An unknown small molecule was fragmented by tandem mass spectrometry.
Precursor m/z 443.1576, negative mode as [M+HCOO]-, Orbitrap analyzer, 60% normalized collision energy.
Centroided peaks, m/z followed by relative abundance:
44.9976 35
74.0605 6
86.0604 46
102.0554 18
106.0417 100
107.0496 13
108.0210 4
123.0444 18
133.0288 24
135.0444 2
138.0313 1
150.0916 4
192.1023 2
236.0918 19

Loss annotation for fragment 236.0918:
C9H9N3O3
Which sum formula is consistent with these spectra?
C20H22N4O5
How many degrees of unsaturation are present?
12
Can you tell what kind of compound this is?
Depsides and depsidones
What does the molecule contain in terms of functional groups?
ester, amide, guanidine, benzene ring
Compound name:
Camostat Mesilate
What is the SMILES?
CN(C)C(=O)COC(=O)Cc1ccc(OC(=O)c2ccc(N=C(N)N)cc2)cc1
